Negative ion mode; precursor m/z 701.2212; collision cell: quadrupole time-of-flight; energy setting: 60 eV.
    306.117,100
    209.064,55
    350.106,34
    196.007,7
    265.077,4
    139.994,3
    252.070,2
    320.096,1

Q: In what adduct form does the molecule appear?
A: [2M-H]-
Q: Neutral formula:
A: C17H21NO5S
Q: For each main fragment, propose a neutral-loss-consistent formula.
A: 350.106 C17H20NO5S-, 306.117 C16H20NO3S-, 209.064 C11H13O2S-
Q: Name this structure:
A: 1-[4-(cyclopentanesulfonyl)benzoyl]pyrrolidine-3-carboxylic acid
Q: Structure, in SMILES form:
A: c1cc(S(=O)(=O)C2CCCC2)ccc1C(=O)N1CCC(C(=O)O)C1
